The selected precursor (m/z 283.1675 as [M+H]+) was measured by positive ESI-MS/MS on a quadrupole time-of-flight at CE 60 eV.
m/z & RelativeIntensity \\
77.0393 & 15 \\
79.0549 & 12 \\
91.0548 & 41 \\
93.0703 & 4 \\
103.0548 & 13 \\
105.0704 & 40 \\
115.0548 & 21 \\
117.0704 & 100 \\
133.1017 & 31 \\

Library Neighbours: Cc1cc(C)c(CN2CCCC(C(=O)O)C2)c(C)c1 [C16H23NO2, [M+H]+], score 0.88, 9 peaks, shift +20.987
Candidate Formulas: C14H22F4O (-1.6 ppm), C17H21F3 (+2.4 ppm), C15H18N6 (+3.3 ppm), C9H20F2N6O2 (-4.8 ppm), C12H24F2N2OS (+8.8 ppm); 20 CHNOPSFCl formulas within 10 ppm
Formula: C15H18N6
Fragments: 133.1017 C10H13+, 117.0704 C9H9+, 115.0548 C9H7+, 105.0704 C8H9+, 103.0548 C8H7+, 91.0548 C7H7+, 79.0549 C6H7+, 77.0393 C6H5+
Groups: benzene ring, imidazole, pyrimidine
Smiles: CC(C)c1cccc(Cn2cnc3c(N)nc(N)nc32)c1
